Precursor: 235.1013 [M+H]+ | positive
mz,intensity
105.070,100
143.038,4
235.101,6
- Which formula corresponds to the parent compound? C11H14N4S
- Elemental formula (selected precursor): C11H15N4S+
- Suggested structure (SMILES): CSc1n[nH]c(NCc2cccc(C)c2)n1
- Which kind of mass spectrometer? Orbitrap ID-X
- Collision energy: 30% (normalized)
